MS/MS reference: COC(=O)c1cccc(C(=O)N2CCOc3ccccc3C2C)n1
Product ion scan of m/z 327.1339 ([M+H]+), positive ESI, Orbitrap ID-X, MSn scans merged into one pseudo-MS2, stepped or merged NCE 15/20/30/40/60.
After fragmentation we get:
207.0765; 100 = C10H11N2O3+ | 193.0607; 24 = C9H9N2O3+ | 182.0448; 4 | 165.0659; 40 = C8H9N2O2+ | 163.0502; 8 = C8H7N2O2+ | 149.0345; 3 = C7H5N2O2+ | 148.0392; 2 = C8H6NO2+ | 147.0552; 10 = C8H7N2O+ | 140.0342; 34 | 122.0236; 7 = C6H4NO2+ | 121.0395; 9 = C6H5N2O+ | 112.0392; 4 = C5H6NO2+ | 104.0130; 6 = C6H2NO+ | 103.0290; 8 = C6H3N2+ | 94.0287; 4 = C5H4NO+ | 92.0494; 6 = C6H6N+ | 78.0337; 4 = C5H4N+ | 76.0181; 3 = C5H2N+ | 65.0385; 3 = C5H5+ | 45.0335; 12 = C2H5O+
